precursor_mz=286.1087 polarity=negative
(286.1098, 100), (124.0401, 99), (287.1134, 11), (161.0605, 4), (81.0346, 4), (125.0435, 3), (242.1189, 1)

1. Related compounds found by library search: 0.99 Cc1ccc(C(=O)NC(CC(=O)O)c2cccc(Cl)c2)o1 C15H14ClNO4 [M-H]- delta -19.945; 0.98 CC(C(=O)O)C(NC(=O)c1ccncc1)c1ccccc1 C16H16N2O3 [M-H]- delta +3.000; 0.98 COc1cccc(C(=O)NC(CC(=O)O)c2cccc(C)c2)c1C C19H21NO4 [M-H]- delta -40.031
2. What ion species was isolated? [M-H]-
3. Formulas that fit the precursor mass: C16H17NO4 (+0.8 ppm), C14H19F2NOS (+1.5 ppm), C7H16F3N7S (+6.9 ppm); 29 CHNOPSFCl formulas within 10 ppm
4. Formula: C16H17NO4
5. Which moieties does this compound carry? carboxylic acid, amide, benzene ring, furan
6. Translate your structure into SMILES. Cc1cccc(C(CC(=O)O)NC(=O)c2ccc(C)o2)c1
7. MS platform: Bruker timsTOF Pro 2
8. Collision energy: 20/40/60 eV combined
9. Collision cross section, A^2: 177.0
